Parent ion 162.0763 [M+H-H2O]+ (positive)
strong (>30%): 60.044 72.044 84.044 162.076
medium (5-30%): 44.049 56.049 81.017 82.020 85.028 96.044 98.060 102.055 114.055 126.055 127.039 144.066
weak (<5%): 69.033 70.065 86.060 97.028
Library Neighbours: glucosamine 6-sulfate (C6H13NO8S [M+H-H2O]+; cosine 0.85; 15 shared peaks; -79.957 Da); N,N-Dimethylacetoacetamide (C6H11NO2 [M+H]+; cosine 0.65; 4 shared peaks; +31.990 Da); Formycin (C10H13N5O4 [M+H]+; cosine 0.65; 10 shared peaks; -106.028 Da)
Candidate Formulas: C6H13NO5 (+1.2 ppm), C7H17NS2 (-3.6 ppm)
Formula: C6H13NO5
Class: Organooxygen compounds / Carbohydrates and carbohydrate conjugates
Name: 2-Amino-2-Deoxy-D-Glucopyranose
Smiles: NC1C(O)OC(CO)C(O)C1O
Reported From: Escherichia coli
Instrument: Orbitrap ID-X
Collision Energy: NCE 15
